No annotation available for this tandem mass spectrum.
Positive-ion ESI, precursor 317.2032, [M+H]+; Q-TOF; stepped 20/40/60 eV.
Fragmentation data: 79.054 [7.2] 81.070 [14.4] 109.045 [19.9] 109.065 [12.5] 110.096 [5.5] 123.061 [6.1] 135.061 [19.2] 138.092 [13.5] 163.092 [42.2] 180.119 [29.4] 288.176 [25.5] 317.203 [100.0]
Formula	C19H25FN2O
Smiles	c1ccc(C2CC(C)CN2C(=O)C2CC23CCNCC3)c(F)c1
